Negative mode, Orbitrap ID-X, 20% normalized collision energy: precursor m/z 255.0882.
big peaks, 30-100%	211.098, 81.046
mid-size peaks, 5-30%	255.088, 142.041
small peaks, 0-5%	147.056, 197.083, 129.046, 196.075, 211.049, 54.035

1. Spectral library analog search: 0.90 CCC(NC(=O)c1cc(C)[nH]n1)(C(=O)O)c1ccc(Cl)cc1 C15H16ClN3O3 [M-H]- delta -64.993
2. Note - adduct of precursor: [M-H]-
3. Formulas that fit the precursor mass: C10H16ClF3N2 (+0.3 ppm), C13H20OS2 (-0.3 ppm), C9H17FO7 (-1.4 ppm), C13H12N4O2 (-2.1 ppm), C12H16O6 (+3.1 ppm); 9 CHNOPSFCl formulas within 5 ppm
4. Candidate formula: C13H12N4O2
5. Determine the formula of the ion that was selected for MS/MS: C13H11N4O2-
6. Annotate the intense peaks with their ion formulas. 211.098 C12H11N4-, 81.046 C4H5N2-
7. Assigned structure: c1ccc2nc(-c3ccn(C)n3)n(CC(=O)O)c2c1
